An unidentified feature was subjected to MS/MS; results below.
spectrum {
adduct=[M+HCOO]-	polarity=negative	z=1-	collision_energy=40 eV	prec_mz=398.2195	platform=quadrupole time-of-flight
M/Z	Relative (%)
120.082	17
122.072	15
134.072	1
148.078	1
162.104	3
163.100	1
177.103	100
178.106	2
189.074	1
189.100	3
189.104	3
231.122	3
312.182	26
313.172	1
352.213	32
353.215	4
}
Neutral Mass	353.2216
Precursor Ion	C21H28N5O3-
Neutral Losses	CH2O2 (formic acid from the adduct) to 352.213
Formula	C20H27N5O
Rdbe	10
Groups	amide; tertiary amine; benzene ring; piperidine
Smiles	Cc1cc(C)cc(NC(=O)CN2CCCC(c3nncn3C3CC3)C2)c1
